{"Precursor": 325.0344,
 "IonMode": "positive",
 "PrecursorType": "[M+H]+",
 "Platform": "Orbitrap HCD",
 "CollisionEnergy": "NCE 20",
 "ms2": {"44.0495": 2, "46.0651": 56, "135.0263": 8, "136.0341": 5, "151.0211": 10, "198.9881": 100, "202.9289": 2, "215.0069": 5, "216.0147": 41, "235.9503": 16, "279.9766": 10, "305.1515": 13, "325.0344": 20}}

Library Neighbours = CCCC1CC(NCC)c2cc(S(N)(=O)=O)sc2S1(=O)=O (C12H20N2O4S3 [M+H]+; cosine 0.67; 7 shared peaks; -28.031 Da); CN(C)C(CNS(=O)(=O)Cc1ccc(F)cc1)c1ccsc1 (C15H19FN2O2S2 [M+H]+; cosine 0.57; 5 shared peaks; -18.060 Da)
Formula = C10H16N2O4S3
Rdbe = 4
Smiles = CCNC1CC(C)S(=O)(=O)c2sc(S(N)(=O)=O)cc21
Name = dorzolamide
